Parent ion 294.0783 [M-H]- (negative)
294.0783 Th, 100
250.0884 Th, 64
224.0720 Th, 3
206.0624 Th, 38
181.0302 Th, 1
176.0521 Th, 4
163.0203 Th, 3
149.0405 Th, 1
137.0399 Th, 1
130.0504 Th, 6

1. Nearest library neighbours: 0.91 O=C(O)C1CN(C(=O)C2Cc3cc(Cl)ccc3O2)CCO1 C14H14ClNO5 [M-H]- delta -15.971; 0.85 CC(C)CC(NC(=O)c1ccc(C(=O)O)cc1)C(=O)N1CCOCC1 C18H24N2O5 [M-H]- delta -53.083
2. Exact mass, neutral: 295.0856
3. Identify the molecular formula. C14H14FNO5
4. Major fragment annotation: 250.0884 C13H13FNO3-, 206.0624 C11H9FNO2-, 130.0504 C5H8NO3-
5. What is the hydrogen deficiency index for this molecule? 8
6. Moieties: carboxylic acid; amide; benzene ring; morpholine; aryl fluoride
7. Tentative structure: O=C(O)C1CN(C(=O)C2Cc3cc(F)ccc3O2)CCO1
8. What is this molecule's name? 4-(5-fluoro-2,3-dihydro-1-benzofuran-2-carbonyl)morpholine-2-carboxylic acid
9. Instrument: Bruker timsTOF Pro 2
10. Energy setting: 20 eV
11. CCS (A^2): 236.9
